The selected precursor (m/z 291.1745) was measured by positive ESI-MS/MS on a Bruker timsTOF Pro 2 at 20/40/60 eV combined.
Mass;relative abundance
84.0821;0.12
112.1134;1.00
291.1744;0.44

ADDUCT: [M+H]+
CANDIDATE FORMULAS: C13H26N2O3S (+2.8 ppm), C18H23FO2 (-3.4 ppm), C14H27O4P (+8.7 ppm); 13 CHNOPSFCl formulas within 10 ppm
FORMULA: C13H26N2O3S
PRECURSOR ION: C13H27N2O3S+
FRAGMENTS: 112.1134 C7H14N+, 84.0821 C5H10N+
DIAGNOSTIC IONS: 84.0821 = tetrahydropyridinium (piperidine type)
SMILES: CCN1CCCCC1C(=O)NC(C)CS(=O)(=O)CC
NAME: N-[1-(ethanesulfonyl)propan-2-yl]-1-ethylpiperidine-2-carboxamide
